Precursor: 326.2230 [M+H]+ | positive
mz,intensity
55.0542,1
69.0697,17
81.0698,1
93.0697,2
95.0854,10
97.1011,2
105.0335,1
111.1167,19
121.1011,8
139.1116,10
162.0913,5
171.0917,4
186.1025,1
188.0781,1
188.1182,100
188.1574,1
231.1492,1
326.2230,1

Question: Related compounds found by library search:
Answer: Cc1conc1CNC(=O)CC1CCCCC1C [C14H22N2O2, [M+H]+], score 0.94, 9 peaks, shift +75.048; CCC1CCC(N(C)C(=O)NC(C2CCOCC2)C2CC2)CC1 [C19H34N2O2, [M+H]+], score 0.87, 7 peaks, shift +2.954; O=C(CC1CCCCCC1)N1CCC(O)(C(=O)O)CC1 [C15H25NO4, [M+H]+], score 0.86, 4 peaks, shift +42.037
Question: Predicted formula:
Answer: C20H27N3O
Question: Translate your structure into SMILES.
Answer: CC1CCCCC1CC(=O)N1CCC(C#N)(c2ccccn2)CC1
Question: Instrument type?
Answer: Orbitrap ID-X
Question: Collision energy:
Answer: 30% (normalized)
